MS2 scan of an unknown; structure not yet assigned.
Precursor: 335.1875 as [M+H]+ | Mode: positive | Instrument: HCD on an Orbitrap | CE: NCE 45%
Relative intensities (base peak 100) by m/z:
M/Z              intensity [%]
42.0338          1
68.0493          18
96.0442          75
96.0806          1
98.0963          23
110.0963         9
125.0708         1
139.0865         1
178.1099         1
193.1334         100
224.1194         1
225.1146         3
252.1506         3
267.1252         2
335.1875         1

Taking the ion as [M+H]+, the neutral mass is 335.1875 - 1.0073 = 334.1802 Da.
Elemental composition C17H23FN4O2 (-0.8 ppm, RDBE 8), picked from 18 formulas within 5 ppm.
How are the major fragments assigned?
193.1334 C11H17N2O+, loss of C6H7FN2O
110.0963 C7H12N+, loss of C10H12FN3O2
98.0963 C6H12N+, loss of C11H12FN3O2
96.0442 C5H6NO+, loss of C12H18FN3O
68.0493 C4H6N+, loss of C13H18FN3O2
Likely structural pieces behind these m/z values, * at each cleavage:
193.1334 *CC1CCN(Cc2cc(C)no2)CC1
110.0963 *CC1CCN(C*)CC1
96.0442 *Cc1cc(C)no1
Our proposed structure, Cc1cc(CN2CCC(COc3nc(C)nc(C)c3F)CC2)on1, matches the formula C17H23FN4O2.
